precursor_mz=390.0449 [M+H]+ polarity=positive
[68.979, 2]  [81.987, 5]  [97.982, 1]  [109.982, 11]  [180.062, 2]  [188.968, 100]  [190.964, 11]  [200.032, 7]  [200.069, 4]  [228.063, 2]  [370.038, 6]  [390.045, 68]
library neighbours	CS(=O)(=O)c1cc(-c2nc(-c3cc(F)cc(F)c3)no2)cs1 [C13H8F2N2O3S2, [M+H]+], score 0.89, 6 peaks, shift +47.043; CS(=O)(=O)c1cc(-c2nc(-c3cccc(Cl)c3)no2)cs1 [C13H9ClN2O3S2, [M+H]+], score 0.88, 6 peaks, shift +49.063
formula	C16H14F3NO3S2
fragments	200.032 C9H5F3NO+, 188.968 C6H5O3S2+, 109.982 C5H2OS+
groups	amide, sulfone, benzene ring, thiophene, trifluoromethyl
smiles	CS(=O)(=O)c1cc(C(=O)N2CCCc3c2cccc3C(F)(F)F)cs1
name	1-(5-methanesulfonylthiophene-3-carbonyl)-5-(trifluoromethyl)-1,2,3,4-tetrahydroquinoline
instrument	Bruker timsTOF Pro 2
collision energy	20/40/60 eV combined
ccs	181.1
